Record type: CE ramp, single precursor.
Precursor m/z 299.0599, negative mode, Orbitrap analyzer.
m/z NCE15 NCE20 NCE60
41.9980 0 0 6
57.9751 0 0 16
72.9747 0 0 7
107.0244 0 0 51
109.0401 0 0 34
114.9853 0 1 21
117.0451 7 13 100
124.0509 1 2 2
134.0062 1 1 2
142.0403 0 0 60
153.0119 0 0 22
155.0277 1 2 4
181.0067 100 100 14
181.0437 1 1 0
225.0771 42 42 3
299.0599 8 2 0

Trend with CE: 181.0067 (C7H5N2O2S-) dominant early, 117.0451 (C7H5N2-) dominant late.
{"adduct": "[M-H]-", "fragments": "181.0067 C7H5N2O2S-, 153.0119 C6H5N2OS-, 117.0451 C7H5N2-, 109.0401 C5H5N2O-, 107.0244 C5H3N2O-, 57.9751 CNS-", "formula": "C14H12N4O2S", "smiles": "Cc1cc(=O)nc(SCC(=O)Nc2ccccc2C#N)[nH]1"}
